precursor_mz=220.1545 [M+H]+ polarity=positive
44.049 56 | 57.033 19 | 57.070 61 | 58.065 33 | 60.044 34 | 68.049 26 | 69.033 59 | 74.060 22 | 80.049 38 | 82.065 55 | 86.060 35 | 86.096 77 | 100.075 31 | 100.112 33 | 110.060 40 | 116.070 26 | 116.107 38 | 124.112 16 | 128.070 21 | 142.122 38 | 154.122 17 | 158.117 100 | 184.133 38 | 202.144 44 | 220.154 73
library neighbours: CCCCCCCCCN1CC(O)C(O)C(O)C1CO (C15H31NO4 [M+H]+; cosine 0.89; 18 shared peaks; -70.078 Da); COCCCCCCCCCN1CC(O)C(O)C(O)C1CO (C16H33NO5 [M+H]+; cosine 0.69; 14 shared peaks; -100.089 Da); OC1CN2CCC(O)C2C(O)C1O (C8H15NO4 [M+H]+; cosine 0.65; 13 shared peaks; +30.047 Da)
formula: C10H21NO4
class: Organoheterocyclic compounds / Piperidines
smiles: C1(O)CN(CCCC)C(CO)C(O)C1O
name: Miglustat
instrument: Orbitrap ID-X
collision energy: 45% (normalized)
